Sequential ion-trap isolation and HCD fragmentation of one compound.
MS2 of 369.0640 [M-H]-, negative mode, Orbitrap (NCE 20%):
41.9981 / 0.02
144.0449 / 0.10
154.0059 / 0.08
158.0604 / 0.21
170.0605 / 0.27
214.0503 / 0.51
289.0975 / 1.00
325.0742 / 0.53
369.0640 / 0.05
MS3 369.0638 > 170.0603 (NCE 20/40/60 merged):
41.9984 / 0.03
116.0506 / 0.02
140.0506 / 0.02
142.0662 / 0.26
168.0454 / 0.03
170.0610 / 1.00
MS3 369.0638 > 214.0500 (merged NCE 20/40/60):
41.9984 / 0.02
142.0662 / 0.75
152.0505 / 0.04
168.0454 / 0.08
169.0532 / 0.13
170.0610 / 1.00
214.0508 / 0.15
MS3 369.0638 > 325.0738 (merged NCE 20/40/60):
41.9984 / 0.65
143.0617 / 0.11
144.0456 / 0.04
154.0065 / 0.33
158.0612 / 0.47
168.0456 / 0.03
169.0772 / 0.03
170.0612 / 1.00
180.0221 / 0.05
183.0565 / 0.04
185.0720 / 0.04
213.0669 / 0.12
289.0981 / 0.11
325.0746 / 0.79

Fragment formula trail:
C19H14ClN2O4- -(C8H6ClNO3)-> C11H8NO-
C19H14ClN2O4- -(C7H6ClNO)-> C12H8NO3-
C19H14ClN2O4- -(CO2)-> C18H14ClN2O2-
Q: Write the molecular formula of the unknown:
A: C19H15ClN2O4
Q: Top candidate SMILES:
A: O=C(NC(Cc1cc(=O)[nH]c2ccccc12)C(=O)O)c1ccccc1Cl
